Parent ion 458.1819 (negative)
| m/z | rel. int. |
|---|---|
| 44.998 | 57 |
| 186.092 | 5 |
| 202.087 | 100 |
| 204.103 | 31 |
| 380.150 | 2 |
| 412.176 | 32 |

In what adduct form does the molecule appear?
[M+HCOO]-
What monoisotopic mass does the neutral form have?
413.1838
So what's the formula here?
C23H27NO6
Annotate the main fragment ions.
412.176 C23H26NO6-; 204.103 C12H14NO2-; 202.087 C12H12NO2-; 186.092 C12H12NO-; 44.998 CHO2-
Assigned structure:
O1CCC(C(=O)NCCC(O)c2ccc3c(c2)OCO3)(c2ccccc2OC)CC1
Instrument:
Orbitrap ID-X, MSn scans merged into one pseudo-MS2
Energy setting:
NCE 15/20/40/60 merged
